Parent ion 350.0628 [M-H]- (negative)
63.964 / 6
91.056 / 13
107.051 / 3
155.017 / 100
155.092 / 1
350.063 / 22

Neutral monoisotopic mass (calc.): 351.0696
Provide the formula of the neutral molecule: C17H18ClNO3S
Product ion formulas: 155.017 C7H7O2S-, 91.056 C7H7-, 63.964 O2S-
Translate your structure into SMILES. Cc1ccc(S(=O)(=O)CCC(=O)Nc2cccc(Cl)c2C)cc1
Instrument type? Bruker timsTOF Pro 2
Which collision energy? stepped 20/40/60 eV
CCS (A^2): 171.8
